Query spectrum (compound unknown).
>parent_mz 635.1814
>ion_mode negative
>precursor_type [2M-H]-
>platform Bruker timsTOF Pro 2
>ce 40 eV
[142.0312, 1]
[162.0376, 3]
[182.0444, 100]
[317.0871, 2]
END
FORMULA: C12H13F3N4O3
NAME: (3S,4S)-1-[(2-methylpyrimidin-4-yl)carbamoyl]-4-(trifluoromethyl)pyrrolidine-3-carboxylic acid
SMILES: FC(F)(F)C1CN(C(=O)Nc2ccnc(C)n2)CC1C(=O)O
